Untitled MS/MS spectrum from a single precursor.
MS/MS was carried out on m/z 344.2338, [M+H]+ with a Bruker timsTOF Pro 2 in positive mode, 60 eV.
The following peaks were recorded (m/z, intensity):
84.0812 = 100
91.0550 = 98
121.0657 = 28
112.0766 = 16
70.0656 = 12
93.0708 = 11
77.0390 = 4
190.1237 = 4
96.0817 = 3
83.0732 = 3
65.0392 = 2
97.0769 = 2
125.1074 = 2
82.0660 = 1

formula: C20H29N3O2
smiles: O=C(COc1ccccc1CN1CCN2CCCC2C1)N1CCCC1
